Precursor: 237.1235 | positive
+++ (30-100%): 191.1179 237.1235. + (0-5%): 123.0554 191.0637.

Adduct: [M+H]+
Candidate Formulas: C12H16N2O3 (+0.6 ppm), C9H17FN2O4 (-4.3 ppm), C6H17N6O2P (+4.9 ppm); 5 CHNOPSFCl formulas within 5 ppm
Formula: C12H16N2O3
Fragments: 191.1179 C11H15N2O+, 123.0554 C6H7N2O+
Neutral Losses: CH2O2 (formic acid (or H2O + CO)) to 191.1179
Rdbe: 6
Smiles: CC(C)C(C)(NC(=O)c1cccnc1)C(=O)O
Instrument: Orbitrap ID-X
Collision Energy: NCE 20
